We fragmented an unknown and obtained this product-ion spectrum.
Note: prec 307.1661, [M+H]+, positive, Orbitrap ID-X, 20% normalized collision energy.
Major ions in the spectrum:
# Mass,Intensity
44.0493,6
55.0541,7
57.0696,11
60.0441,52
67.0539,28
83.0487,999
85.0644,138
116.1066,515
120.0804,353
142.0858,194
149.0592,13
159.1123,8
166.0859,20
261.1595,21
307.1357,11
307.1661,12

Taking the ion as [M+H]+, the neutral mass is 307.1661 - 1.0073 = 306.1588 Da.
How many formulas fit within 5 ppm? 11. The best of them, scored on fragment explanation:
C9H22N8O2S +0.6 ppm, 99%
C13H23FN2O5 -0.9 ppm, 84%
C14H27O5P -2.6 ppm, 50%
C16H22N2O4 +2.8 ppm, 100%
C14H24F2N2OS +3.5 ppm, 89%
Top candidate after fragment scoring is C16H22N2O4 at +2.8 ppm with RDBE 7.
Going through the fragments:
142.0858 C7H12NO2+, loss of C9H11NO2
120.0804 C8H10N+, loss of C8H13NO4
116.1066 C6H14NO+, loss of C10H9NO3
85.0644 C5H9O+, loss of C11H14N2O3
83.0487 C5H7O+, loss of C11H16N2O3
60.0441 C2H6NO+, loss of C14H17NO3
Possible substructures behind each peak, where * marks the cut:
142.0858 *C(=O)N(C)C1CCOCC1
120.0804 *NC(*)c1cccc(C)c1
116.1066 *N(C)C1CCOCC1
85.0644 *C1CCOCC1
Solution: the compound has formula C16H22N2O4 and SMILES c1(C)cccc(C(NC(=O)N(C)C2CCOCC2)C(=O)O)c1.
